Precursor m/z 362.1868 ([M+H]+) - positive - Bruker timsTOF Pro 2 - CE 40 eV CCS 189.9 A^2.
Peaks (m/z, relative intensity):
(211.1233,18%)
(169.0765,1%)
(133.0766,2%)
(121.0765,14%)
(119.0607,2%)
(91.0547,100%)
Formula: C22H23N3O2. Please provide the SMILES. O=C(COc1ccccc1)NC1CCCc2c1cnn2Cc1ccccc1. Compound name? N-(1-benzyl-4,5,6,7-tetrahydro-1H-indazol-4-yl)-2-phenoxyacetamide.
